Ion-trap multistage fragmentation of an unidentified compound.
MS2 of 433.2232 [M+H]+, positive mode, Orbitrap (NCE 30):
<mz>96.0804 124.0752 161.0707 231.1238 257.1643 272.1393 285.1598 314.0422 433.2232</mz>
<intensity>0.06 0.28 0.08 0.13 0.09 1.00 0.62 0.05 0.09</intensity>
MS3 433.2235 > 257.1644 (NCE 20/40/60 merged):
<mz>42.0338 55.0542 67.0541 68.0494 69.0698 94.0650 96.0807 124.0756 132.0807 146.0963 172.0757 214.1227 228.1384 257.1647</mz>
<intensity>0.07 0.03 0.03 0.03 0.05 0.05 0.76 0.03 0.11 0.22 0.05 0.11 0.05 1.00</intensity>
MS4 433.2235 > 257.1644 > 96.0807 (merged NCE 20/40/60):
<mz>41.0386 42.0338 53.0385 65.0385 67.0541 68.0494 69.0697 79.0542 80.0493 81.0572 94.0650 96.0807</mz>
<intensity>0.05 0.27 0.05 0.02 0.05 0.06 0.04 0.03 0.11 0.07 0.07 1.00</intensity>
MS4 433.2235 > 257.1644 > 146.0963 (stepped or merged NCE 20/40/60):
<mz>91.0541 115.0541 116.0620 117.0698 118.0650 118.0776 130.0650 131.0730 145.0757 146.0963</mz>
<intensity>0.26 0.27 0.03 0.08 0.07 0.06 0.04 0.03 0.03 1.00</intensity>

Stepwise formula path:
C25H29N4O3+ -(C9H8N2O2)-> C16H21N2O+ -(C10H11NO)-> C6H10N+
C25H29N4O3+ -(C9H8N2O2)-> C16H21N2O+ -(C6H9NO)-> C10H12N+
FORMULA: C25H28N4O3
SMILES: COc1ccc(-c2noc(C3CCN(CC(=O)Nc4ccc5c(c4)CCC5)CC3)n2)cc1
